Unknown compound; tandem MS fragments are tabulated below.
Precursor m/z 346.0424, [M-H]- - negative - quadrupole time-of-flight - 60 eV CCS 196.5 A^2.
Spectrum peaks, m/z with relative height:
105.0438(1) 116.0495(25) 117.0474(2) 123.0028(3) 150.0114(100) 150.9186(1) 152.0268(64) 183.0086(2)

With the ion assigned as [M-H]-, the free molecule has mass 346.0424 + 1.0073 = 347.0497.
Mass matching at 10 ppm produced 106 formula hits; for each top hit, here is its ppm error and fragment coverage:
C16H14ClN3O2S +0.4 ppm, 99%
C13H9N5O7 -1.5 ppm, 99%
C9H14ClN9S2 -1.5 ppm, 100%
C11H15Cl2N7S +2.9 ppm, 100%
Fragment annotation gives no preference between C16H14ClN3O2S and C9H14ClN9S2; C16H14ClN3O2S is the formula (+0.4 ppm, RDBE 11).
Fragments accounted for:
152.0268 C8H7ClN-, loss of C8H6N2O2S
150.0114 C8H5ClN-, loss of C8H8N2O2S
123.0028 C5H3N2S-, loss of C11H10ClNO2
116.0495 C8H6N-, loss of C8H7ClN2O2S
Each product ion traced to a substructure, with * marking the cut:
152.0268 *N1CCc2cc(Cl)ccc21
150.0114 *N1CCc2cc(Cl)ccc21
116.0495 *c1ccc2c(c1)CCN2*
The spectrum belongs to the C16H14ClN3O2S compound O=C(Nc1nc(C2CC2)cs1)C(=O)N1CCc2cc(Cl)ccc21.
